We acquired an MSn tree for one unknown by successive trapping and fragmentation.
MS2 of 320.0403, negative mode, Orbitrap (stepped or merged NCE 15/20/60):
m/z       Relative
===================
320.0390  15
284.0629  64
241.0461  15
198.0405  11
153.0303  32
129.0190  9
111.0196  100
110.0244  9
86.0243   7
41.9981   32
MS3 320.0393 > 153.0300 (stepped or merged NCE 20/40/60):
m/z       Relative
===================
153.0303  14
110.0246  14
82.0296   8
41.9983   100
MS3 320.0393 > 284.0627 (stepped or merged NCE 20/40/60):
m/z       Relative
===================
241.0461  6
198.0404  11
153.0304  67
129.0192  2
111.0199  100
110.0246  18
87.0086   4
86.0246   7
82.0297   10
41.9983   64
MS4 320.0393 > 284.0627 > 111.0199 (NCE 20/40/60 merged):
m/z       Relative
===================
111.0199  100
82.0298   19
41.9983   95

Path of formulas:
C9H11ClN5O6- -(C3H6ClN3O3)-> C6H5N2O3-
C9H11ClN5O6- -(ClH)-> C9H10N5O6- -(C5H7N3O4)-> C4H3N2O2-
Question: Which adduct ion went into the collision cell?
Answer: [M+Cl]-
Question: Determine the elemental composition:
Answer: C9H11N5O6
Question: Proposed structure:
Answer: [N-]=[N+]=NC1(CO)OC(n2ccc(=O)[nH]c2=O)C(O)C1O
